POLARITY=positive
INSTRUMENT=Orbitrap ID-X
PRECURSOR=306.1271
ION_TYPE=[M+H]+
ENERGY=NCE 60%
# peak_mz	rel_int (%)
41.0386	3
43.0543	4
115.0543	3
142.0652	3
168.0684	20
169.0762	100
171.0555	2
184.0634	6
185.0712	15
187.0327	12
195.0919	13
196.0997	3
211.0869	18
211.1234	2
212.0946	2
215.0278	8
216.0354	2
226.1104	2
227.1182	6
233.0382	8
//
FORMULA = C15H19N3O2S
CLASS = Organoheterocyclic compounds > Pyridines and derivatives > Pyridinesulfonamides
SMILES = c1ccc(Nc2ncccc2S(=O)(=O)NC)cc1C(C)C
